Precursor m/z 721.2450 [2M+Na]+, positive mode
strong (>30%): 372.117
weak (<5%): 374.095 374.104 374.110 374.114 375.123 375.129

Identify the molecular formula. C14H21F2N3O3S
Instrument: Bruker timsTOF Pro 2
CE: 20 eV
CCS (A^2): 243.2
